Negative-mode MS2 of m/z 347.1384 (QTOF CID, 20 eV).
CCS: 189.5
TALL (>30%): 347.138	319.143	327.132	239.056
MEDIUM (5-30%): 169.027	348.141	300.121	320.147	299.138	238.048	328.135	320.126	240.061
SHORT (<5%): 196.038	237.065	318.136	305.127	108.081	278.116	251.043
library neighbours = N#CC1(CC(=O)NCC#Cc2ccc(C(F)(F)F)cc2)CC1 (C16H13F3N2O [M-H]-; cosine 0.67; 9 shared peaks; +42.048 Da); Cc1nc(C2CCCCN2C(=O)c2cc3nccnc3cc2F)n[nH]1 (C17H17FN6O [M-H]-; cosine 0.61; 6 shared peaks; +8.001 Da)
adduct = [M-H]-
candidate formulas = C14H17FN8O2 (-0.5 ppm), C13H27ClF2N2O2S (+2.0 ppm), C19H19F3N2O (+2.1 ppm), C9H23ClF2N8S (+9.7 ppm); 65 CHNOPSFCl formulas within 10 ppm
formula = C19H19F3N2O
fragments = 327.132 C19H17F2N2O-, 320.126 C18H17F3NO-, 319.143 C18H18F3N2-, 300.121 C18H16F2NO-, 239.056 C12H8F3NO-, 196.038 C10H5F3N-, 169.027 C9H4F3-
groups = amide, nitrile, benzene ring, trifluoromethyl, alkyne
smiles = N#CC1(CC(=O)NCC#Cc2ccc(C(F)(F)F)cc2)CCCCC1
